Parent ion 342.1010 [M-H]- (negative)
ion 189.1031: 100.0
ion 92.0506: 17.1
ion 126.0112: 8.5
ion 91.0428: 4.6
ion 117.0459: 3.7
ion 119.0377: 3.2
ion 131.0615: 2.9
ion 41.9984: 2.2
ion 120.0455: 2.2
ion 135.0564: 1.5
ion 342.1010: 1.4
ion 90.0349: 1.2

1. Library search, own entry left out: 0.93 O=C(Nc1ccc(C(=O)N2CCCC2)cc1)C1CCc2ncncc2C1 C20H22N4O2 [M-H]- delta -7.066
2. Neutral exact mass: 343.1088
3. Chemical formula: C18H18ClN3O2
4. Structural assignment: O=C(Nc1ccc(C(=O)N2CCCC2)cc1)Nc1cccc(Cl)c1
5. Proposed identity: N-(3-chlorophenyl)-N'-[4-(1-pyrrolidinylcarbonyl)phenyl]urea
6. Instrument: Orbitrap ID-X, MSn scans merged into one pseudo-MS2
7. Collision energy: stepped or merged NCE 15/20/40/60
